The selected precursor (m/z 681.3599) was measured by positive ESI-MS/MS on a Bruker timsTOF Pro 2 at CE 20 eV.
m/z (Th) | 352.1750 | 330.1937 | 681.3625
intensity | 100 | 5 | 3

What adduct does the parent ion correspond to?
[2M+Na]+
What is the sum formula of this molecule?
C17H23N5O2
